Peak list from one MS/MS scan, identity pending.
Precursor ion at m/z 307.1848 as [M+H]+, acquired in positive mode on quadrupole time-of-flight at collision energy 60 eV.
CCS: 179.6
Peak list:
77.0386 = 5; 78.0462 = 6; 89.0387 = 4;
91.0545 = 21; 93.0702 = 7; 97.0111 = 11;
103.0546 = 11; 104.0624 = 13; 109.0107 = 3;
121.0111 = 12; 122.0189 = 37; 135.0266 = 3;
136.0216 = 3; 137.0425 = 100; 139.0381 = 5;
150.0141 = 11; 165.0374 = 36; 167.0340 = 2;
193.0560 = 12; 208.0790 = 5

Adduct [M+H]+ -> M = 307.1848 - 1.0073 = 306.1775 Da
Within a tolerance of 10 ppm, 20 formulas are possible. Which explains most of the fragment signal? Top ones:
C17H26N2OS +3.1 ppm, 98%
C9H22N8O4 +3.7 ppm, 59%
C10H23FN8S +8.1 ppm, 68%
C14H22N6O2 -9.5 ppm, 24%
The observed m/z 150.0141 matches C8H6OS+, which is contained in C17H26N2OS and absent from C10H23FN8S.
Highest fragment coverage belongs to C17H26N2OS, which deviates by +3.1 ppm and has RDBE 6.
Here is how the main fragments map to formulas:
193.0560 C10H11NOS+, loss of C7H16N
165.0374 C9H9OS+, loss of C8H18N2
150.0141 C8H6OS+, loss of C9H21N2
137.0425 C8H9S+, loss of C9H18N2O
122.0189 C7H6S+, loss of C10H21N2O
121.0111 C7H5S+, loss of C10H22N2O
103.0546 C8H7+, loss of C9H20N2OS
93.0702 C7H9+, loss of C10H18N2OS
91.0545 C7H7+, loss of C10H20N2OS
Name: 2-methyl-N-[2-(4-methylpiperidin-1-yl)ethyl]-5-(methylsulfanyl)benzamide; Formula: C17H26N2OS; SMILES: CSc1ccc(C)c(C(=O)NCCN2CCC(C)CC2)c1
